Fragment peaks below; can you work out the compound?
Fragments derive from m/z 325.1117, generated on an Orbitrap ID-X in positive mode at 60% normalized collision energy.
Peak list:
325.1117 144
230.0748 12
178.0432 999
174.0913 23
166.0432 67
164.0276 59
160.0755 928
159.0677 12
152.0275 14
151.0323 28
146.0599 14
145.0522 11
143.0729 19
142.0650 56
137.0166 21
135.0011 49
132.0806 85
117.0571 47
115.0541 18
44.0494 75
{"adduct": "[M+H]+", "precursor_ion": "C17H17N4OS+", "formula": "C17H16N4OS", "groups": "pyridine; piperidine; thiophene; pyrimidine", "name": "11-{thieno[3,2-d]pyrimidin-4-yl}-7,11-diazatricyclo[7.3.1.0^{2,7}]trideca-2,4-dien-6-one", "smiles": "c1csc2c(N3CC4CC(C3)c3cccc(=O)n3C4)ncnc12"}
